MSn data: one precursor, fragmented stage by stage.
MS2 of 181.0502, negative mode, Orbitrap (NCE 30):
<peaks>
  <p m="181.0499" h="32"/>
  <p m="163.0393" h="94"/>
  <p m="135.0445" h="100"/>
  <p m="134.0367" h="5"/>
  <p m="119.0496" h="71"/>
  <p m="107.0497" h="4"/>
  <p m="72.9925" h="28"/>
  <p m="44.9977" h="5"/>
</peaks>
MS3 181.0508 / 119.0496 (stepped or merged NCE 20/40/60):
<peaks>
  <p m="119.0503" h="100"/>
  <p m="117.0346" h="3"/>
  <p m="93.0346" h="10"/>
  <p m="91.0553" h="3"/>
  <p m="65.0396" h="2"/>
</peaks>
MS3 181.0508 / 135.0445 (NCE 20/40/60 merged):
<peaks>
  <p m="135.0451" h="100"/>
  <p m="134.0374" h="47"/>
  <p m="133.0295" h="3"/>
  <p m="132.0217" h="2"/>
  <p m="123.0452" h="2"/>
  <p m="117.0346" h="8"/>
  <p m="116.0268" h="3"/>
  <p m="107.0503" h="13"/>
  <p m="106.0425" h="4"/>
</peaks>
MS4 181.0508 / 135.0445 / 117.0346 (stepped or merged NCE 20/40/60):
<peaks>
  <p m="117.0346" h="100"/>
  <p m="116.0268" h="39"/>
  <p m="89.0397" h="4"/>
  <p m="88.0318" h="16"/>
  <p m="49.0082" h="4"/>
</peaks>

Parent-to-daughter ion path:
C9H9O4-, minus CH2O3 gives C8H7O-
C9H9O4-, minus CH2O2 gives C8H7O2-, minus H2O gives C8H5O-
Question: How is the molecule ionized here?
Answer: [M-H]-
Question: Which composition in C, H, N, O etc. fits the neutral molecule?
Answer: C9H10O4
Question: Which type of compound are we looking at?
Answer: Phenylpropanoic acids
Question: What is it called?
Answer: (+-)-3-(4-Hydroxyphenyl)lactic acid
Question: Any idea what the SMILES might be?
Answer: O=C(O)C(O)Cc1ccc(O)cc1
